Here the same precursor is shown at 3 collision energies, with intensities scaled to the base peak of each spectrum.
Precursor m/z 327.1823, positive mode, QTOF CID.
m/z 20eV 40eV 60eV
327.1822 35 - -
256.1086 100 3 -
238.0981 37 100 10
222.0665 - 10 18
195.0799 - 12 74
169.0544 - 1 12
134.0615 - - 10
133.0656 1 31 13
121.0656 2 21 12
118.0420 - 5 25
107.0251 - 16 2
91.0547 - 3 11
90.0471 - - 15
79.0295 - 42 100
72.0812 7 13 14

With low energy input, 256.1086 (C14H14N3O2+) is the prominent product ion; with high energy input, 79.0295 (C4H3N2+) is.
Precursor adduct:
[M+H]+
Q: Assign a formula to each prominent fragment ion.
256.1086 C14H14N3O2+, 238.0981 C14H12N3O+, 222.0665 C13H8N3O+, 134.0615 C8H8NO+, 133.0656 C9H9O+, 121.0656 C8H9O+, 118.0420 C6H4N3+, 107.0251 C5H3N2O+
What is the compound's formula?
C18H22N4O2
Give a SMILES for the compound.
COc1cccc(C(CNC(=O)c2cnccn2)N2CCCC2)c1
